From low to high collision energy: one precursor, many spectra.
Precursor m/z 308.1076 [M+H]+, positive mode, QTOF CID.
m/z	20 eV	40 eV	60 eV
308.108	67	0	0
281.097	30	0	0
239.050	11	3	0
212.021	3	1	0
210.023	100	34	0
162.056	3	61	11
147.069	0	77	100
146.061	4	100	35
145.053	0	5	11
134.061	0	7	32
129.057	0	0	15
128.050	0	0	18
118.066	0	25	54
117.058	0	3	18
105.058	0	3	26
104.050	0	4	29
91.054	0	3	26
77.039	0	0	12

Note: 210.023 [C9H8NO3S+] is the top peak at low CE, replaced by 147.069 [C9H9NO+] once the energy is high.
Question: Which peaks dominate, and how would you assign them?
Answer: 281.097 C13H17N2O3S+; 239.050 C10H11N2O3S+; 210.023 C9H8NO3S+; 147.069 C9H9NO+; 146.061 C9H8NO+; 145.053 C9H7NO+; 134.061 C8H8NO+; 128.050 C9H6N+
Question: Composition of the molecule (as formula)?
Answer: C14H17N3O3S
Question: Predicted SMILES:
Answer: CC(C)N(CC#N)S(=O)(=O)c1ccc2c(c1)CCC(=O)N2
Question: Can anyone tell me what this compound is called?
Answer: N-(cyanomethyl)-2-oxo-N-(propan-2-yl)-1,2,3,4-tetrahydroquinoline-6-sulfonamide
